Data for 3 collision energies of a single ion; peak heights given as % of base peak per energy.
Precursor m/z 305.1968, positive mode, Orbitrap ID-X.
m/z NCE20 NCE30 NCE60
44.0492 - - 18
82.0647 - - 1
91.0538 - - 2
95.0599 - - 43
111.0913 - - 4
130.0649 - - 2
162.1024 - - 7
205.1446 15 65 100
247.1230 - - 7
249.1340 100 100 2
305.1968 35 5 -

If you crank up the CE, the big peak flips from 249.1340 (C12H17N4O2+) to 205.1446 (C11H17N4+).
Adduct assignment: [M+H]+. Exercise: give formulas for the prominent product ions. 249.1340 C12H17N4O2+, 205.1446 C11H17N4+, 95.0599 C5H7N2+, 44.0492 C2H6N+. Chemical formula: C16H24N4O2. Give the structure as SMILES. C1C2CN(c3cc(C)ncn3)CC2CN1C(=O)OC(C)(C)C.
